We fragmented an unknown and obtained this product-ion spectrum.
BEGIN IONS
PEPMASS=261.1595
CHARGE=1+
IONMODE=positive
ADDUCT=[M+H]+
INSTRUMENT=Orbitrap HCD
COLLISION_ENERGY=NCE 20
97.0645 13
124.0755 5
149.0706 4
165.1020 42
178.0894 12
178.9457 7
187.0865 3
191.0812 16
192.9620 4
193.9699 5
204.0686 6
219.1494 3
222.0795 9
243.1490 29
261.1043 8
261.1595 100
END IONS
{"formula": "C15H20N2O2", "smiles": "CC(=O)Nc1cccc(NC(=O)C2CC2(C)C)c1C"}
